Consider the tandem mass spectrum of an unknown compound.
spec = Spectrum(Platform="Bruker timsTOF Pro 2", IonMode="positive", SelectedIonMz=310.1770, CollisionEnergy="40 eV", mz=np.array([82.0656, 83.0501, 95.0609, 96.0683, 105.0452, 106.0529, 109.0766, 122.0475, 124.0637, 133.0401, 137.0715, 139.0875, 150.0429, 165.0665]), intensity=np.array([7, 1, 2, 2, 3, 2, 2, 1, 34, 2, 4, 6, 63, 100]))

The [M+H]+ assignment implies a neutral mass of 310.1770 - 1.0073 = 309.1697 Da.
Mass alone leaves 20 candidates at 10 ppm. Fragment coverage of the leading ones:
C15H23N3O4 +2.8 ppm, 96%
C13H20FN7O -5.2 ppm, 26%
C15H24ClN5 -7.4 ppm, 23%
C10H21F2N7O2 -8.9 ppm, 49%
The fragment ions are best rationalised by C15H23N3O4 (delta +2.8 ppm, RDBE 6).
How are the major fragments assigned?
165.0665 C8H9N2O2+, loss of C7H15NO2
150.0429 C7H6N2O2+, loss of C8H18NO2
139.0875 C7H11N2O+, loss of C8H13NO3
124.0637 C6H8N2O+, loss of C9H16NO3
82.0656 C5H8N+, loss of C10H16N2O4
Fragmentation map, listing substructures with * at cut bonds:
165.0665 *C(=O)Nc1cc(C)cnc1OC
139.0875 *Nc1cc(C)cnc1OC
Result: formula C15H23N3O4, SMILES Cc1cnc(OC)c(NC(=O)NCC2(O)CC(OCC)C2)c1
Why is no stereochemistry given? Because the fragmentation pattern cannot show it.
